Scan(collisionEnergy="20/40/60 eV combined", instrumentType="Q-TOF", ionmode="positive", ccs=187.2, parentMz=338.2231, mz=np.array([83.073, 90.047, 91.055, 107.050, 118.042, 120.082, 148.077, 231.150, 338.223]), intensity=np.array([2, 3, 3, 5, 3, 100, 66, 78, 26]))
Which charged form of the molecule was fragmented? [M+H]+
Mass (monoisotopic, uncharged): 337.2154
Looking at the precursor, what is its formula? C21H28N3O+
What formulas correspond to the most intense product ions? 231.150 C14H19N2O+, 148.077 C9H10NO+, 120.082 C8H10N+, 107.050 C7H7O+, 91.055 C7H7+, 90.047 C7H6+
m/z 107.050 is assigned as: C7H7O+
Going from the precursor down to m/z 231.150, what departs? C7H9N
Class-specific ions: 91.055 = benzyl/tropylium
Give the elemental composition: C21H27N3O
Count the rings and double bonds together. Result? 10
Substructures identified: amide, tertiary amine, aniline nitrogen, benzene ring, piperidine
Structure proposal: CNC(=O)c1ccc(CN2CCC(Nc3cccc(C)c3)CC2)cc1
Which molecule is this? N-methyl-4-({4-[(3-methylphenyl)amino]piperidin-1-yl}methyl)benzamide
